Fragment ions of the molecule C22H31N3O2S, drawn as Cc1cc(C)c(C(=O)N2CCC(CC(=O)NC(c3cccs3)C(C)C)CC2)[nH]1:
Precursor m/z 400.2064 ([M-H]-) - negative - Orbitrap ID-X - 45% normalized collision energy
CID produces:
+++ (above 30% of base peak): 82.9953, 137.0710, 195.1489, 279.1515
